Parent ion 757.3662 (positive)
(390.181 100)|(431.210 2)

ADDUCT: [2M+Na]+
FORMULA: C21H25N3O3
INSTRUMENT: Bruker timsTOF Pro 2
COLLISION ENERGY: 40 eV
CCS: 265.6
